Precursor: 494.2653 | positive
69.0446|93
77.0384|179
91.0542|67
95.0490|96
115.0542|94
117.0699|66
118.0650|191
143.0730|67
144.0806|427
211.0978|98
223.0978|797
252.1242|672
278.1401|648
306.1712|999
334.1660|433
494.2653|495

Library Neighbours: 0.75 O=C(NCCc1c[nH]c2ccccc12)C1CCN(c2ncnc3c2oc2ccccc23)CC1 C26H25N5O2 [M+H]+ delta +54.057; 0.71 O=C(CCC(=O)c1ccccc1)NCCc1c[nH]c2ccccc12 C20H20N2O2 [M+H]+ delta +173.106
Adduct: [M+H]+
Formula: C29H31N7O
Groups: amide, benzene ring, indole, piperidine, pyrazole
Name: 1-{3,4-DIMETHYL-2-PHENYL-2H-PYRAZOLO[3,4-D]PYRIDAZIN-7-YL}-N-[2-(1H-INDOL-3-YL)ETHYL]PIPERIDINE-4-CARBOXAMIDE
Smiles: Cc1nnc(N2CCC(C(=O)NCCc3c[nH]c4ccccc34)CC2)c2nn(-c3ccccc3)c(C)c12
Instrument: Orbitrap ID-X, MSn scans merged into one pseudo-MS2
Collision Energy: stepped or merged NCE 20/40/60
